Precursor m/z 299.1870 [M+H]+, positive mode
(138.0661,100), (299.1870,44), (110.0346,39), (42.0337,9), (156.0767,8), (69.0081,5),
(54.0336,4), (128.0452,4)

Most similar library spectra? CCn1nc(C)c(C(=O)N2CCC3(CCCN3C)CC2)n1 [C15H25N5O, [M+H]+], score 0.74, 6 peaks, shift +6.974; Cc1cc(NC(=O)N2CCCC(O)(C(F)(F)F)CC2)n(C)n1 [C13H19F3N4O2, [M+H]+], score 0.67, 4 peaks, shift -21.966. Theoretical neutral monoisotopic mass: 298.1794. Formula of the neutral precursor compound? C17H22N4O. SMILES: c1cccc2c1CCCCCN2C(=O)c1nn(CC)nc1C. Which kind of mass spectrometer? Orbitrap ID-X. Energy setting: NCE 20/30/60 merged.
